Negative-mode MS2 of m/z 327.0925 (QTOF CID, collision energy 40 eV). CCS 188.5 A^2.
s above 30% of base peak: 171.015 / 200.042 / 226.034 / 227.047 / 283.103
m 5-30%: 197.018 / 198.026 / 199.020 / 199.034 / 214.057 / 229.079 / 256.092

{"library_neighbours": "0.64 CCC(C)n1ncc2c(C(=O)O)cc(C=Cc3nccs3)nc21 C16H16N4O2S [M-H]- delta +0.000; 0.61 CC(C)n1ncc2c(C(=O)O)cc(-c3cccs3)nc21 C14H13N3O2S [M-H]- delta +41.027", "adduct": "[M-H]-", "neutral_mass": "328.0994", "formula": "C16H16N4O2S", "neutral_losses": "CO2 (carbon dioxide) to 283.103", "groups": "carboxylic acid, pyridine, pyrazole, thiazole", "smiles": "C(=O)(O)c1cc(C=Cc2cncs2)nc2c1cnn2C(C)CC"}
